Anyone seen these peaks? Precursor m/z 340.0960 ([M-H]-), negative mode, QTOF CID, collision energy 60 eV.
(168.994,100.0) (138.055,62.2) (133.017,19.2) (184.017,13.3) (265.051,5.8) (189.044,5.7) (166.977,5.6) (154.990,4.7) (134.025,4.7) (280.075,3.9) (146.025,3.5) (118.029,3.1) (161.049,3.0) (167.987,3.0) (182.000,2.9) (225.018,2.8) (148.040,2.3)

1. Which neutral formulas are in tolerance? C16H20ClNO5 (+0.8 ppm), C8H17F5N5O2P (-2.1 ppm), C9H18Cl2FN9 (-4.0 ppm), C20H20ClNS (+8.1 ppm); 76 CHNOPSFCl formulas within 10 ppm
2. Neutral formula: C16H20ClNO5
3. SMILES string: COc1cc(CNC(=O)C2CCC(C(=O)O)C2)cc(Cl)c1OC
